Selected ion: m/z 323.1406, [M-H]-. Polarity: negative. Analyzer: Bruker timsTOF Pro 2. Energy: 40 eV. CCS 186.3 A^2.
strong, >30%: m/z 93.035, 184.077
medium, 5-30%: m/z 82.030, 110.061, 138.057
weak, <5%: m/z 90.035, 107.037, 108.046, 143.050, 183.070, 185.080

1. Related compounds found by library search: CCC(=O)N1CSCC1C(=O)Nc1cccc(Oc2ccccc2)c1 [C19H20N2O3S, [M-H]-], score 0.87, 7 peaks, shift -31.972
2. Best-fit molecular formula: C19H20N2O3
3. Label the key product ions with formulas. 184.077 C12H10NO-; 110.061 C6H8NO-; 93.035 C6H5O-
4. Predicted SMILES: O=C(CCC1CCC(=O)N1)Nc1cccc(Oc2ccccc2)c1
5. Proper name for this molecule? 3-(5-oxopyrrolidin-2-yl)-N-(3-phenoxyphenyl)propanamide
